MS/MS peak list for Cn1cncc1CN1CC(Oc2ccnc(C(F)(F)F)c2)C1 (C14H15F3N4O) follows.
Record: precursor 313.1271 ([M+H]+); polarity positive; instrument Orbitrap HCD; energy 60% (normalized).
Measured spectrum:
192.059 (33) 148.086 (100)(C8H10N3+) 133.063 (9)(C7H7N3+) 127.035 (5) 122.071 (11)(C6H8N3+) 106.039 (4)(C5H4N3+) 97.039 (10)
